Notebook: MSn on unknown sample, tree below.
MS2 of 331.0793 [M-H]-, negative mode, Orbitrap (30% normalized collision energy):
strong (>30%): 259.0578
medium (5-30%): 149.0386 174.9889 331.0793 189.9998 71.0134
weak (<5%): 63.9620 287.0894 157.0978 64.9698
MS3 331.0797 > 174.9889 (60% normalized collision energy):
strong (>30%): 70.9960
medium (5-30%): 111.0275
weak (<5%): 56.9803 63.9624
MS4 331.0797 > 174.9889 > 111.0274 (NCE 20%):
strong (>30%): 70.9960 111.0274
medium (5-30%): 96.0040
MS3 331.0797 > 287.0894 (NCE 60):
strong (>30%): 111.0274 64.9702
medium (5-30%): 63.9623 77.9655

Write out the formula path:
C13H19N2O4S2- -(C7H12N2O2)-> C6H7O2S2- -(O2S)-> C6H7S-
C13H19N2O4S2- -(CO2)-> C12H19N2O2S2-
1. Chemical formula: C13H20N2O4S2
2. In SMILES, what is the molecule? Cc1cc(C)c(S(=O)(=O)N2CCN(CCC(=O)O)CC2)s1
